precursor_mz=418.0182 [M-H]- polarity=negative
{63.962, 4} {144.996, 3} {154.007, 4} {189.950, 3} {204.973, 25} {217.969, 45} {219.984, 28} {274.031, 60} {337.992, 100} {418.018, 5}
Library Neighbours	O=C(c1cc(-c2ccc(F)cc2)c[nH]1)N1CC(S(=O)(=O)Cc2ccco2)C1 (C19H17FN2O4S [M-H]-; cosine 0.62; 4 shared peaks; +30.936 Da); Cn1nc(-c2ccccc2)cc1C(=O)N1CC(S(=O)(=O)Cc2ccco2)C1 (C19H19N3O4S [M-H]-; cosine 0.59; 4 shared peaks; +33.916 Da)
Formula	C16H18ClNO6S2
Smiles	COc1ccc(S(=O)(=O)N2CCC(S(=O)(=O)Cc3ccco3)C2)cc1Cl
Instrument	Orbitrap ID-X
Collision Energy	NCE 15/20/60 merged
